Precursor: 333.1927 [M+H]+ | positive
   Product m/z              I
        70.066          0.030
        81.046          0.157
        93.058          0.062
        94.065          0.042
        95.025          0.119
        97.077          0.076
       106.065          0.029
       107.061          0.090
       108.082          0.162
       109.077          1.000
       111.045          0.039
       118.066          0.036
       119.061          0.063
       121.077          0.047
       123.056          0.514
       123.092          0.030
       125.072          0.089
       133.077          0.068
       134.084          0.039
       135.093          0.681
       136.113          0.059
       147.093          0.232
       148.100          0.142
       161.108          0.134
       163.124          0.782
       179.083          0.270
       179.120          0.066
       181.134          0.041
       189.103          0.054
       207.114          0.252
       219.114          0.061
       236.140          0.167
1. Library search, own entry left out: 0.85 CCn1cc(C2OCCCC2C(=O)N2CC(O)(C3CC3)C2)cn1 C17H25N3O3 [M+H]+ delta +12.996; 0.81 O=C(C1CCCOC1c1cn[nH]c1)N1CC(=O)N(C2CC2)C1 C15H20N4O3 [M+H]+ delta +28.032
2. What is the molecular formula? C17H24N4O3
3. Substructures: amide; lactam; pyrazole
4. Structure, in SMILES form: CCn1cc(C2OCCCC2C(=O)N2CC(=O)N(C3CC3)C2)cn1
5. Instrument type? Bruker timsTOF Pro 2
6. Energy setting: 40 eV
7. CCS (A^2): 181.2
